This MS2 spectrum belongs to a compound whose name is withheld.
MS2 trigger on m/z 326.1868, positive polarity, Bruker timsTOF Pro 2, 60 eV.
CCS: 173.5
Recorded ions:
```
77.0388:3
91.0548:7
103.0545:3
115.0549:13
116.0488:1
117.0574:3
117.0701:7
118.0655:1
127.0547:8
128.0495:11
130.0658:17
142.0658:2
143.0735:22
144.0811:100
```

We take [M+H]+, so the intact neutral weighs 326.1868 - 1.0073 = 325.1795 Da.
formula_candidates=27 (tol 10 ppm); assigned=C19H23N3O2; error=+1.5 ppm; rdbe=10
Consistent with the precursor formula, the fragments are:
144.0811 C10H10N+, loss of C9H14N2O2
143.0735 C10H9N+, loss of C9H15N2O2
130.0658 C9H8N+, loss of C10H16N2O2
128.0495 C9H6N+, loss of C10H18N2O2
127.0547 C10H7+, loss of C9H17N3O2
115.0549 C9H7+, loss of C10H17N3O2
77.0388 C6H5+, loss of C13H19N3O2; phenyl
Structural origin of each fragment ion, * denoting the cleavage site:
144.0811 *Cn1c(C)cc2ccccc21
143.0735 *Cn1c(C)cc2ccccc21
130.0658 *n1c(C)cc2ccccc21
128.0495 *n1c(C)cc2ccccc21
Annotation: Cc1cc2ccccc2n1CC(=O)N1CCN(C(=O)C2CC2)CC1, C19H23N3O2
